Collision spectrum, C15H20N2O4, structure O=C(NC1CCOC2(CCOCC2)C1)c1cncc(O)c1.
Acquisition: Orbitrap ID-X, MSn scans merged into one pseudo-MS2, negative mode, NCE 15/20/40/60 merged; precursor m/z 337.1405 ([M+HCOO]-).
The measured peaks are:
<pre>
41.9983	7% <CNO->,
66.0348	8% <C4H4N->,
93.0221	2% <C5H3NO->,
94.0297	100% <C5H4NO->,
137.0356	11% <C6H5N2O2->,
163.0512	3% <C8H7N2O2->,
291.1348	95% <C15H19N2O4->
</pre>
